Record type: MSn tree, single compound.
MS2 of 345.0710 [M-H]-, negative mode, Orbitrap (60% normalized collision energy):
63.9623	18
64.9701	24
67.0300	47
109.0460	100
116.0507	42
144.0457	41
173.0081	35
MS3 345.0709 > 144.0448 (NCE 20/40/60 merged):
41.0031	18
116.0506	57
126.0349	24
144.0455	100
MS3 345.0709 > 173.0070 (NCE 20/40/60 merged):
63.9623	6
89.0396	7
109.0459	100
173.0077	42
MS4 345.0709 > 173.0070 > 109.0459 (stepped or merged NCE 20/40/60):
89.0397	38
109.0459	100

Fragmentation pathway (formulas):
C17H14FN2O3S- -(C8H8FNO2S)-> C9H6NO-
formula	C17H15FN2O3S
smiles	Cc1cc(F)ccc1S(=O)(=O)NCc1cccnc1-c1ccco1
